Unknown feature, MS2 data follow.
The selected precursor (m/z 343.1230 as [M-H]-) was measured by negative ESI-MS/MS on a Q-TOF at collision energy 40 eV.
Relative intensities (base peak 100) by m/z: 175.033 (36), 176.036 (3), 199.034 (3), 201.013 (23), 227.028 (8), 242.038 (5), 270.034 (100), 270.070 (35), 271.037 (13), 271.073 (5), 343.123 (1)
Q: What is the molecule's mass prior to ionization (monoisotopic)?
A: 344.1307
Q: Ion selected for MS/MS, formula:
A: C17H19N4O2S-
Q: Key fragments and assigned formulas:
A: 270.070 C14H12N3OS-; 270.034 C13H8N3O2S-; 175.033 C9H7N2S-
Q: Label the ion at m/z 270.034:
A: C13H8N3O2S-
Q: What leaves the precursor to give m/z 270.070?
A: C3H7NO
Q: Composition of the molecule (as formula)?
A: C17H20N4O2S
Q: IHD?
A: 10
Q: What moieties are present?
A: amide, urea, benzene ring, pyrrolidine
Q: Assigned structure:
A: CN(C)C(=O)C1CCCN1C(=O)Nc1cc(-c2ccccc2)ns1
